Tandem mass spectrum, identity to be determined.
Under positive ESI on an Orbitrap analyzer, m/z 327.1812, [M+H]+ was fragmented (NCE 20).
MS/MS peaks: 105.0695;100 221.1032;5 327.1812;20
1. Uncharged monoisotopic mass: 326.1743
2. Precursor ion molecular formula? C18H23N4O2+
3. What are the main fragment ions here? 221.1032 C10H13N4O2+, 105.0695 C8H9+
4. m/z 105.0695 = C8H9+
5. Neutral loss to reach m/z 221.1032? C8H10
6. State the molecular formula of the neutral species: C18H22N4O2
7. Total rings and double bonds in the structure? 10
8. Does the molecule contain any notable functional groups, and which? amide, benzene ring, morpholine, pyrimidine
9. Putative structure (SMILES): Cc1ccccc1CN(C)C(=O)c1ccnc(N2CCOCC2)n1
